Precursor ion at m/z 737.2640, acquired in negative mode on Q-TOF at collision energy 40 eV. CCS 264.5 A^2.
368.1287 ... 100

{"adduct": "[2M-H]-", "formula": "C16H23N3O5S", "precursor_ion": "C32H45N6O10S2-", "fragments": "368.1287 C16H22N3O5S-"}
